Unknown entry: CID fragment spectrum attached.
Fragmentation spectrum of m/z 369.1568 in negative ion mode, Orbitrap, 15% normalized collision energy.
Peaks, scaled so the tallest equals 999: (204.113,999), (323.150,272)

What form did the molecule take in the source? [M+HCOO]-. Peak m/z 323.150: C18H19N4O2-. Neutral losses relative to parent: CH2O2 (formic acid from the adduct) to 323.150. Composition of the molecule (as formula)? C18H20N4O2. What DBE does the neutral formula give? 11. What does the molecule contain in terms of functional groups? urea, benzene ring, piperazine. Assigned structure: O=C(Nc1ccccc1)N1CCN(C(=O)Nc2ccccc2)CC1. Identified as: 1,4-Piperazinedicarboxanilide.
